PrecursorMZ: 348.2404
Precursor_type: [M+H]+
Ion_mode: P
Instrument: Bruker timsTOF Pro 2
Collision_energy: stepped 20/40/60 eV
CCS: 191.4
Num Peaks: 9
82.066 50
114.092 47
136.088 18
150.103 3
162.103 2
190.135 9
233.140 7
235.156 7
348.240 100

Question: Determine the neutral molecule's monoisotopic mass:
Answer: 347.2321
Question: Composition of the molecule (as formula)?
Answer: C18H29N5O2
Question: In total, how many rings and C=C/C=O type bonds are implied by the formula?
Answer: 7
Question: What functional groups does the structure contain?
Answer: amide, methoxy, tertiary amine, piperidine, pyrrolidine, pyrimidine
Question: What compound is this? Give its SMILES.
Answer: COC1CC(C(=O)NC2CCN(c3cc(C)nc(C)n3)CC2)N(C)C1
